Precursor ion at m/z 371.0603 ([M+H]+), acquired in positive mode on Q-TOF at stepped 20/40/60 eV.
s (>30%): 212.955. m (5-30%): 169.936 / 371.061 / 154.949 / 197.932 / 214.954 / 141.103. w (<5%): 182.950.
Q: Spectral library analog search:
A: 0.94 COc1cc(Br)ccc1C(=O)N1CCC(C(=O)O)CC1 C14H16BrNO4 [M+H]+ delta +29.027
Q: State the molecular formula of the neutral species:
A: C15H19BrN2O4
Q: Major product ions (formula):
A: 212.955 C8H6BrO2+; 169.936 C6H3BrO+; 154.949 C6H4Br+
Q: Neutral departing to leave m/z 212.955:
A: C7H14N2O2
Q: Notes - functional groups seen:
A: amide, alcohol, methoxy, benzene ring, pyrrolidine, aryl bromide
Q: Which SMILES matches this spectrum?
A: c1cc(Br)c(C(=O)N2CC(O)C(CC(=O)NC)C2)c(OC)c1
